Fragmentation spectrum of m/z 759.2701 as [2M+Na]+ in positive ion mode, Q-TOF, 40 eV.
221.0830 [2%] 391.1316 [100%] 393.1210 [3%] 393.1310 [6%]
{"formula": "C17H24N2O5S"}
